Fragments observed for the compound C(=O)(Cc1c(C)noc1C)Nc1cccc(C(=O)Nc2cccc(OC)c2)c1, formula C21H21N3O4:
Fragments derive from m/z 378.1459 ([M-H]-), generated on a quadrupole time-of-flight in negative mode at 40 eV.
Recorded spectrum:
92.0498:9[C6H6N-] 110.0610:38[C6H8NO-] 118.0300:19[C7H4NO-] 134.0248:17[C7H4NO2-] 241.0981:35[C14H13N2O2-] 252.0530:11 267.0782:100[C15H11N2O3-] 378.1438:13[C21H20N3O4-]
CCS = 200.6
